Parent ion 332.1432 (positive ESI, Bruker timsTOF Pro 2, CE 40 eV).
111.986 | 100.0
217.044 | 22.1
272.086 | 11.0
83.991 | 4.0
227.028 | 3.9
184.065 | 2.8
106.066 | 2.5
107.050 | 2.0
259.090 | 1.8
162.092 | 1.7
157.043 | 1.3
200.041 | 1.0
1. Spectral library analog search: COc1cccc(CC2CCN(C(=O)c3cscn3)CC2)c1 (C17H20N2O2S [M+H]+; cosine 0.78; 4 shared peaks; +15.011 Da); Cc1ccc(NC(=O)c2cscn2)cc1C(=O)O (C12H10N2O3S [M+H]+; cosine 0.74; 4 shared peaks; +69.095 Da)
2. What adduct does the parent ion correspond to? [M+H]+
3. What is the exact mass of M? 331.1354
4. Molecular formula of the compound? C17H21N3O2S
5. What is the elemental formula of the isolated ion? C17H22N3O2S+
6. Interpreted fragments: 272.086 C14H14N3OS+; 227.028 C12H7N2OS+; 217.044 C11H9N2OS+; 111.986 C4H2NOS+; 83.991 C3H2NS+
7. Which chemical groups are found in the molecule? amide, benzene ring, thiazole
8. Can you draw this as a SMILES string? CC(C)N(C(=O)c1cscn1)c1ccc(CC(=O)N(C)C)cc1
9. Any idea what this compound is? N-{4-[(dimethylcarbamoyl)methyl]phenyl}-N-(propan-2-yl)-1,3-thiazole-4-carboxamide
